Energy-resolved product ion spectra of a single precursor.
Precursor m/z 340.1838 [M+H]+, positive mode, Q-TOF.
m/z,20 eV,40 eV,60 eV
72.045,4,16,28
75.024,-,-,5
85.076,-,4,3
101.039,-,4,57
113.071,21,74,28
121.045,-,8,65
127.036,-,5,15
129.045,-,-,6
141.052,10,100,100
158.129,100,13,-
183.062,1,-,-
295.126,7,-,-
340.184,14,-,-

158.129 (C7H16N3O+) rules the low-energy spectrum, and 141.052 (C8H7F2+) rules the high-energy one.
FRAGMENTS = 158.129 C7H16N3O+; 141.052 C8H7F2+; 127.036 C7H5F2+; 121.045 C8H6F+; 113.071 C5H9N2O+; 101.039 C8H5+; 72.045 C3H6NO+
FORMULA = C17H23F2N3O2
SMILES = CC(CC(=O)N1CCN(C(=O)N(C)C)CC1)c1ccc(F)cc1F
